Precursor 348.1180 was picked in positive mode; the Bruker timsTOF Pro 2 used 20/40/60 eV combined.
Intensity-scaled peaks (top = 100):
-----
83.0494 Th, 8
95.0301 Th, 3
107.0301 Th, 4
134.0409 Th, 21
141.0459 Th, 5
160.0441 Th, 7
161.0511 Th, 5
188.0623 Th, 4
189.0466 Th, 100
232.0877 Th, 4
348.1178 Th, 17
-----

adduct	[M+H]+
neutral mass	347.1104
precursor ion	C17H19FN3O2S+
fragments	232.0877 C12H11FN3O+; 189.0466 C10H6FN2O+; 188.0623 C10H7FN3+; 161.0511 C9H6FN2+; 160.0441 C6H10NO2S+; 83.0494 C5H7O+
formula	C17H18FN3O2S
rdbe	10
groups	amide; thioether; benzene ring; pyrazole; aryl fluoride
smiles	O=C(c1ccn(-c2ccc(F)cc2)n1)N1CCSC2COCCC21
name	1-(4-fluorophenyl)-3-{octahydropyrano[3,4-b][1,4]thiazine-1-carbonyl}-1H-pyrazole
